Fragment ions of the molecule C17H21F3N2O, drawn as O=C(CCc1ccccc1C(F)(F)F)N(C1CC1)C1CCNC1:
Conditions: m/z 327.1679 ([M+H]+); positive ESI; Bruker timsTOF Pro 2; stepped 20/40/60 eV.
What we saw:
327.1684 (1000)
133.0457 (292)
153.0520 (219)
127.1238 (191)
173.0580 (133)
110.0975 (127)
159.0424 (32)
Collision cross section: 173.3
